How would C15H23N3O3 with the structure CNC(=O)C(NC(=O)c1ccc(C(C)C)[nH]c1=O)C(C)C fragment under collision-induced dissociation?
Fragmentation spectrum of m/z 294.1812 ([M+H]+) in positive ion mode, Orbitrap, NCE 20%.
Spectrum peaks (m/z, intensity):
-----
235.1437 / 100 C13H19N2O2+
263.1387 / 15 C14H19N2O3+
182.0808 / 8
164.0712 / 2
217.1332 / 2 C13H17N2O+
-----
